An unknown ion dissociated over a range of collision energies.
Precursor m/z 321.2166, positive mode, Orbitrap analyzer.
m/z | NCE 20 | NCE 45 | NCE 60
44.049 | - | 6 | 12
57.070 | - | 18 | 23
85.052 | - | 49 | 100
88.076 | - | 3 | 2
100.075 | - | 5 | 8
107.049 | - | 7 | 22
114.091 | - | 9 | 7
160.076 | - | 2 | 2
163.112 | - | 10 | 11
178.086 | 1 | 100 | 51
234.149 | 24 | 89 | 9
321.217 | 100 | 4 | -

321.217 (C18H29N2O3+) rules the low-energy spectrum, and 85.052 (C4H7NO+) rules the high-energy one.
Adduct	[M+H]+
Formula	C18H28N2O3
Name	2-(4-tert-butylphenoxy)-N-[2-(4-morpholinyl)ethyl]acetamide
Smiles	CC(C)(C)c1ccc(OCC(=O)NCCN2CCOCC2)cc1
